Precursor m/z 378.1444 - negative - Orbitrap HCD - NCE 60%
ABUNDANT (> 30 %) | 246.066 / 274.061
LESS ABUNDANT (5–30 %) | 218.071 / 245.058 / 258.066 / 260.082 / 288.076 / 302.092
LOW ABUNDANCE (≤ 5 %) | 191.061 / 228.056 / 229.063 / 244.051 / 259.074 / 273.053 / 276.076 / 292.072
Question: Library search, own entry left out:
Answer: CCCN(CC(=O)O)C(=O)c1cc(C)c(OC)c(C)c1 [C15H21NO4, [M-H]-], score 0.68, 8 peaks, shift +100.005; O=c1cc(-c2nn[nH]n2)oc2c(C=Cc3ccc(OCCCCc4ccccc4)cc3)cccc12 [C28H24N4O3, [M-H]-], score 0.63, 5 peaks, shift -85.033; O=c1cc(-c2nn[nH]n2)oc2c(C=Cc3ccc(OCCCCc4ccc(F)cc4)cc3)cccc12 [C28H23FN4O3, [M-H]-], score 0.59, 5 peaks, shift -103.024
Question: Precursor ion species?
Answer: [M-H]-
Question: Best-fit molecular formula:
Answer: C21H21N3O4
Question: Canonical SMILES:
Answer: C#Cc1cccc(Nc2ncnc3cc(OCCOC)c(OCCO)cc23)c1
